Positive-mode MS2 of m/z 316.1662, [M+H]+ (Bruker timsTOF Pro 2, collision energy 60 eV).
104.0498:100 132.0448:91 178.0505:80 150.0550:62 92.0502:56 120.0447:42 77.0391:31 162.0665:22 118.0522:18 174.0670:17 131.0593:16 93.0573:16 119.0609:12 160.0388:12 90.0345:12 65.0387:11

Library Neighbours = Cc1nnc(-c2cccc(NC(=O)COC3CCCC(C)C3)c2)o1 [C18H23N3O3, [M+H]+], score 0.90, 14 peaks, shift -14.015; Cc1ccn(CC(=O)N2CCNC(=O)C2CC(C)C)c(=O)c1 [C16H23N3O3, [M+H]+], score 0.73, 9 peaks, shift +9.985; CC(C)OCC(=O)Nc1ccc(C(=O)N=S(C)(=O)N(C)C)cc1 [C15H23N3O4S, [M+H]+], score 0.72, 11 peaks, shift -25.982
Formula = C17H21N3O3
Fragments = 150.0550 C8H8NO2+; 132.0448 C8H6NO+; 104.0498 C7H6N+
Smiles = CC1CCCC(OCC(=O)Nc2cccc(-c3nnco3)c2)C1
